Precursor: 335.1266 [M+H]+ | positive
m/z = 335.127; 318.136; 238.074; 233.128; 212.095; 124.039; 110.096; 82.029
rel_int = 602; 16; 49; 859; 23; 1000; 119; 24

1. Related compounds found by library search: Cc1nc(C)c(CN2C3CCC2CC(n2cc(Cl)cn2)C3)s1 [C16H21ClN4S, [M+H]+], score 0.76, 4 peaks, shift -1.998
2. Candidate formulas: C8H23ClN6O4S (+1.0 ppm), C16H19ClN4O2 (-1.0 ppm), C19H20F2OS (-2.9 ppm), C11H19ClF4N4O (+2.9 ppm); 38 CHNOPSFCl formulas within 5 ppm
3. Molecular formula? C16H19ClN4O2
4. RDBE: 9
5. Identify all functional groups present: amide; piperidine; pyrrolidine; pyrazole; aryl chloride
6. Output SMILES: Cc1noc(C)c1C(=O)N1C2CCC1CC(n1cc(Cl)cn1)C2
7. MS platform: Orbitrap ID-X
8. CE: NCE 20
